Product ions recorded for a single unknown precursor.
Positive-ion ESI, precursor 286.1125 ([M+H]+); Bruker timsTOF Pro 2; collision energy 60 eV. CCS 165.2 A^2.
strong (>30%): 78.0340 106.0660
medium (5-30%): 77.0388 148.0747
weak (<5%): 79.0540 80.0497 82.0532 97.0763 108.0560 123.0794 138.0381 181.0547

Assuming [M+H]+, subtracting the adduct gives 286.1125 - 1.0073 = 285.1052 Da for the neutral.
Candidates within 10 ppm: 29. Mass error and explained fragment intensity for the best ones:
C14H15N5S +1.4 ppm, 100%
C13H20ClN3S -5.0 ppm, 100%
C10H15N5O5 -7.3 ppm, 100%
Explained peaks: C14H15N5S ties C10H15N5O5. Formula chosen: C14H15N5S (+1.4 ppm, RDBE 10).
Going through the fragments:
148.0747 C7H8N4+, loss of C7H8NS
106.0660 C7H8N+, loss of C7H8N4S
80.0497 C5H6N+, loss of C9H10N4S
78.0340 C5H4N+, loss of C9H12N4S
77.0388 C6H5+, loss of C8H11N5S
All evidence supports C14H15N5S with the connectivity C(CSc1nnc2cc(C)nc(C)n12)c1ccccn1.
